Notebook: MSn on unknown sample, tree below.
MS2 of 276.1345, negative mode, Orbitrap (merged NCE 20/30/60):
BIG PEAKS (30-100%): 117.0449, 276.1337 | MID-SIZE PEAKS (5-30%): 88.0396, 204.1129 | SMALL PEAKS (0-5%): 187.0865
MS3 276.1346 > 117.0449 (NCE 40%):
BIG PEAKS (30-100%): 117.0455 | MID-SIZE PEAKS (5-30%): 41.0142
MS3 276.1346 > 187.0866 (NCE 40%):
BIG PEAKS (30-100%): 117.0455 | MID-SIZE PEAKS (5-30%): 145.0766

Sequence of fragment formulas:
C14H18N3O3- -(C7H13NO3)-> C7H5N2-
C14H18N3O3- -(C3H7NO2)-> C11H11N2O-
1. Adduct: [M-H]-
2. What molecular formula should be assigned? C14H19N3O3
3. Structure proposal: CC(O)C(=O)NC(C)(CO)Cn1cnc2ccccc21
